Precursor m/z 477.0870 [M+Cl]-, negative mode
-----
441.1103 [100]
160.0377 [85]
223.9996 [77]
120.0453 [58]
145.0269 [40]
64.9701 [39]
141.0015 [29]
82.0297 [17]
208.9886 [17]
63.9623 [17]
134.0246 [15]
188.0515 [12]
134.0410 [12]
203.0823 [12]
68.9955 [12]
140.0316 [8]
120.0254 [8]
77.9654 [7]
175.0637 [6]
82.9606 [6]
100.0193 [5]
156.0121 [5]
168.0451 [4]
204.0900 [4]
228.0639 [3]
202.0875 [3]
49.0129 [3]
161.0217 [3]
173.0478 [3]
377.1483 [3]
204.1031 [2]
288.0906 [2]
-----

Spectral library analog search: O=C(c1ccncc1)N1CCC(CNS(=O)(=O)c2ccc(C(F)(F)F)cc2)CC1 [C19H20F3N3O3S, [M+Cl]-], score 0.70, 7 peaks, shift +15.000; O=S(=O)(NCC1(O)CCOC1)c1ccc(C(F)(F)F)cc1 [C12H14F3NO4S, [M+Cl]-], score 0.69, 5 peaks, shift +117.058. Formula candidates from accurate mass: C20H21F3N2O4S (+0.4 ppm), C17H16FN10O2P (-0.8 ppm), C12H24Cl2N10O2S (-1.2 ppm), C18H32ClO4PS2 (+1.8 ppm), C12H20F2N8O6S (-4.2 ppm); 161 CHNOPSFCl formulas within 5 ppm. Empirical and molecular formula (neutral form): C20H21F3N2O4S. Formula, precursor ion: C20H21ClF3N2O4S-. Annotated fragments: 441.1103 C20H20F3N2O4S-; 223.9996 C7H5F3NO2S-; 208.9886 C7H4F3O2S-; 145.0269 C7H4F3-; 141.0015 C6H5O2S-; 120.0453 C7H6NO-; 82.0297 C4H4NO-; 64.9701 HO2S-. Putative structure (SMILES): CCOc1ccc(N2CC(CNS(=O)(=O)c3ccccc3C(F)(F)F)CC2=O)cc1. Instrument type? Orbitrap ID-X, MSn scans merged into one pseudo-MS2. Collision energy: merged NCE 15/20/40/60.
